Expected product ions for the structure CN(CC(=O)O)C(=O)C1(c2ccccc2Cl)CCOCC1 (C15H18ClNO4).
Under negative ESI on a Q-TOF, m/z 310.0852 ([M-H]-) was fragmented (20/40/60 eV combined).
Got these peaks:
MINOR (0-5%): [251.072]
MODERATE (5-30%): [88.040; 114.020; 154.087; 179.064; 180.022; 195.060; 209.074; 266.093]
MAJOR (30-100%): [310.085]
